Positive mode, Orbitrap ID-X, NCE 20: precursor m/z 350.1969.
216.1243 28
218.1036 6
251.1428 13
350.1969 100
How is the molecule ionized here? [M+H]+
What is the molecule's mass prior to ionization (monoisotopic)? 349.1903
Possible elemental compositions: C12H27N7O3S (0.0 ppm), C16H28FNO6 (-1.3 ppm), C20H23N5O (-1.8 ppm), C17H29F2NO2S (+2.6 ppm), C14H28ClN5O3 (+4.5 ppm); 14 CHNOPSFCl formulas within 5 ppm
What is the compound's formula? C20H23N5O
For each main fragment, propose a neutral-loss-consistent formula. 251.1428 C18H19O+, 218.1036 C10H12N5O+, 216.1243 C11H14N5+
Which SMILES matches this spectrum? CCc1ccc(C2CC(c3ccccc3OC)n3nc(N)nc3N2)cc1
Compound: 5-(4-ethylphenyl)-7-(2-methoxyphenyl)-4,5,6,7-tetrahydro[1,2,4]triazolo[1,5-a]pyrimidin-2-ylamine
